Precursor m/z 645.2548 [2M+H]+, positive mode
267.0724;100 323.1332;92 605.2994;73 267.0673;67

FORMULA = C15H16F2N4O2
SMILES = CC(C)(C)n1cnc(C(=O)N2CCOc3c2ccc(F)c3F)n1
INSTRUMENT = Bruker timsTOF Pro 2
COLLISION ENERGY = 20/40/60 eV combined
CCS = 242.5
